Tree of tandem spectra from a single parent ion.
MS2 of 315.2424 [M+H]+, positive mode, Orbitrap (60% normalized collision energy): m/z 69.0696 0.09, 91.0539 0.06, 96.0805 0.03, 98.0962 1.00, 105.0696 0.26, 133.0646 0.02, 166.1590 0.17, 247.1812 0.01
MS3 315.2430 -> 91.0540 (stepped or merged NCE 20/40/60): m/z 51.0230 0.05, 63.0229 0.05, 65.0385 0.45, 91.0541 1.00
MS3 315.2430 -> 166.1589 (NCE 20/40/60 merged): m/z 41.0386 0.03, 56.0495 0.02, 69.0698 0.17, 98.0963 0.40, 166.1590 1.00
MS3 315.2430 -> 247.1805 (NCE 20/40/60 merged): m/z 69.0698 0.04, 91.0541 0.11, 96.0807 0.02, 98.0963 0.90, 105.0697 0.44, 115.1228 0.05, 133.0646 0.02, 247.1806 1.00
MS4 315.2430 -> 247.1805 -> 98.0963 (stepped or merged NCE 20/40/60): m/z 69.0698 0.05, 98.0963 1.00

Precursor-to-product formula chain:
C20H31N2O+ -(C13H24N2O)-> C7H7+
C20H31N2O+ -(C9H11NO)-> C11H20N+
C20H31N2O+ -(C5H8)-> C15H23N2O+ -(C9H11NO)-> C6H12N+
Formula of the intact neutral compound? C20H30N2O. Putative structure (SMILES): N(CC1CCN(C2CCCC2)CC1)C(=O)CCc1ccccc1.
